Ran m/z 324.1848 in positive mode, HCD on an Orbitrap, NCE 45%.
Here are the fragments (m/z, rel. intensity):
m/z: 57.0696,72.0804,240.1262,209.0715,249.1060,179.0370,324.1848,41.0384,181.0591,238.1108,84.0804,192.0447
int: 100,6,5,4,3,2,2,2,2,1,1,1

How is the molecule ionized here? [M+H]+. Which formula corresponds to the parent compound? C17H26ClN3O. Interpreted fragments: 240.1262 C12H19ClN3+; 72.0804 C4H10N+; 57.0696 C4H9+. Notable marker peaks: 57.0696 = butyl cation. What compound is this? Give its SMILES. CCN1CCN(c2c(Cl)cccc2NC(=O)C(C)(C)C)CC1. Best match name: N-[3-chloro-2-(4-ethylpiperazin-1-yl)phenyl]-2,2-dimethylpropanamide.
